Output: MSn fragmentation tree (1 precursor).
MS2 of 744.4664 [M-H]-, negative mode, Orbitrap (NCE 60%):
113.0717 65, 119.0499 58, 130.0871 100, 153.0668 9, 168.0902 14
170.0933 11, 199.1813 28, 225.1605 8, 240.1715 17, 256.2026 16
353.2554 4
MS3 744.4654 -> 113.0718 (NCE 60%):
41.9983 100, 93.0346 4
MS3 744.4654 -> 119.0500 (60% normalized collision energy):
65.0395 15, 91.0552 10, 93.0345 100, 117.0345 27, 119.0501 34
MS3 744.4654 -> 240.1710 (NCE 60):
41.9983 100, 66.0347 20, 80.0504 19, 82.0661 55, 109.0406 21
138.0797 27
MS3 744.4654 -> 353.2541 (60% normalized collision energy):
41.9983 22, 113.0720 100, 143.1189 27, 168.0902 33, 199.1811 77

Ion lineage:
C38H62N7O8- -(C33H53N5O7)-> C5H9N2O-
C38H62N7O8- -(C30H55N7O7)-> C8H7O-
C38H62N7O8- -(C26H40N4O6)-> C12H22N3O2-
FORMULA: C38H63N7O8
SMILES: CCC(C)C(NC(=O)C(Cc1ccc(O)cc1)NC(=O)C1CCCN1C(=O)C(NC(=O)C(N)CCCCN)C(C)CC)C(=O)NC(CC(C)C)C(=O)O
NAME: Neuromedin N
